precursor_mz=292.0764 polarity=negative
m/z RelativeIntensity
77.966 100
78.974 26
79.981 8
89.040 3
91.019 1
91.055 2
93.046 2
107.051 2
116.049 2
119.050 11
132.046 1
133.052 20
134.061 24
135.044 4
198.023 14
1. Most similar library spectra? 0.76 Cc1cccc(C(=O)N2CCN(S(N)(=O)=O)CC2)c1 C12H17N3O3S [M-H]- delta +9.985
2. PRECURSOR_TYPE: [M-H]-
3. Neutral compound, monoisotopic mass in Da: 293.0834
4. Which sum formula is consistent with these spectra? C13H15N3O3S
5. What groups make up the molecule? sulfonamide; benzene ring; pyrazole
6. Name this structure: N-[1-(1H-pyrazol-3-yl)ethyl]-2,3-dihydro-1-benzofuran-7-sulfonamide
7. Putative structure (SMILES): O1CCc2cccc(S(=O)(=O)NC(C)c3cc[nH]n3)c21
8. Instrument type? Bruker timsTOF Pro 2
9. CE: 60 eV
10. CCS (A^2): 162.7
